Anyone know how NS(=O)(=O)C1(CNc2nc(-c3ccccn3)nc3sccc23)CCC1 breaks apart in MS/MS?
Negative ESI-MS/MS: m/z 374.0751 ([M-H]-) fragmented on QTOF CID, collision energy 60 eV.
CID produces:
mzs = [227.040,123.003,121.995,95.991,79.982,78.973,63.962,61.971];
intensities = [0.175,0.022,0.022,0.022,1.000,0.059,0.125,0.358];
annotation = ["C11H7N4S-","","","","H2NO2S-","HNO2S-","O2S-","NOS-"]
Collision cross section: 191.0
